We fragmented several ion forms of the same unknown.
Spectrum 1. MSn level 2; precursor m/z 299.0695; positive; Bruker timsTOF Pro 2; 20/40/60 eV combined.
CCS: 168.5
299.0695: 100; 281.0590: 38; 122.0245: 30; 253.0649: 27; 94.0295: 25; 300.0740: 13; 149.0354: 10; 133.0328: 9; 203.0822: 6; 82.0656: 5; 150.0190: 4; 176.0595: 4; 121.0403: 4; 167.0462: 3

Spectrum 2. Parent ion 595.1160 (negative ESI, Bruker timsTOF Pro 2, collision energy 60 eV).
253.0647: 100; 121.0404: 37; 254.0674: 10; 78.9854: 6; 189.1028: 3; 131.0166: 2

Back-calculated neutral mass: 298.0622 from 299.0695 as [M+H]+; 298.0616 from 595.1160 as [2M-H]-.
formula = C12H14N2O5S
fragments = from the [2M-H]- precursor, 253.0647 C11H13N2O3S-, 121.0404 C6H5N2O-, 78.9854 CH3O2S-
smiles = O=C(O)c1cccc(C(=O)NC2CCCS(=O)(=O)C2)n1
